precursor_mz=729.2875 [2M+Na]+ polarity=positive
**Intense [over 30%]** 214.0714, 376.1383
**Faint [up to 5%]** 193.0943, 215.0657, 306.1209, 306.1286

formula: C18H19N5O3
fragments: 376.1383 C18H19N5NaO3+
instrument: Bruker timsTOF Pro 2
collision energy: 40 eV
ccs: 250.5
